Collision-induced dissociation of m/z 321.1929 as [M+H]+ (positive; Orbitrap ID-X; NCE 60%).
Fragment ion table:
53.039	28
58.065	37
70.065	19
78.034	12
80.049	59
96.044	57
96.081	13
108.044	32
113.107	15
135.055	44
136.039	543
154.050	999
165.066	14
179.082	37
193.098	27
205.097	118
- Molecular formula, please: C16H24N4O3
- In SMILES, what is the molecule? CCNC(=O)CN1CCCN(C(=O)c2cccn(C)c2=O)CC1
